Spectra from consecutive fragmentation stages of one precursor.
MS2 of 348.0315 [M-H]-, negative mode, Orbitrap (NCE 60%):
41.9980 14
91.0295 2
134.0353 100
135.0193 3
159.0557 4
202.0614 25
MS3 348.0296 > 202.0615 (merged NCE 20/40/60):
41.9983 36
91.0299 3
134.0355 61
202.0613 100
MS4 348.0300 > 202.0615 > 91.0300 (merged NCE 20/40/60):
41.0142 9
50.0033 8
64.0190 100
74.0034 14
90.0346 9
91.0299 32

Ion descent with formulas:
C16H12Cl2N3O2- -(C6H4Cl2)-> C10H8N3O2- -(C5H5NO2)-> C5H3N2-
Deduce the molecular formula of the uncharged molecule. C16H13Cl2N3O2
To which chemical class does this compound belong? Benzene and substituted derivatives / Benzoic acids and derivatives
Annotation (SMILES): c1ccc(Cl)c(C(=O)Nc2ccnc(NC(=O)C3CC3)c2)c1Cl
